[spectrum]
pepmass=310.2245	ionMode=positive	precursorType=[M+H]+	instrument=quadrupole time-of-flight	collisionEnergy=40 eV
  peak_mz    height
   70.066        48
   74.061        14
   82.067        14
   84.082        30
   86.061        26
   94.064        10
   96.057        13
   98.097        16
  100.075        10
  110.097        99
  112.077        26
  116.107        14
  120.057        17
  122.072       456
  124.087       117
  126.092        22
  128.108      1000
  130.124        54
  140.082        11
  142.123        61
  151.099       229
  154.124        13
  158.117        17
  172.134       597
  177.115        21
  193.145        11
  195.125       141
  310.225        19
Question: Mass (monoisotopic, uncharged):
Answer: 309.2165
Question: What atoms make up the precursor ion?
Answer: C15H28N5O2+
Question: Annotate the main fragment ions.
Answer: 195.125 C9H15N4O+, 172.134 C9H18NO2+, 151.099 C7H11N4+, 142.123 C8H16NO+, 128.108 C7H14NO+, 124.087 C6H10N3+, 122.072 C6H8N3+, 110.097 C7H12N+
Question: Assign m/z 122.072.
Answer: C6H8N3+
Question: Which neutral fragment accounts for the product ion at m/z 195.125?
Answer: C6H13NO
Question: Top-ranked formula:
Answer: C15H27N5O2
Question: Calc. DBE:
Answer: 5
Question: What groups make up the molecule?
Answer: alcohol, secondary amine, tertiary amine, morpholine
Question: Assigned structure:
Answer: CC1CN(CC(O)CNC2CCc3ncnn3C2)CC(C)O1
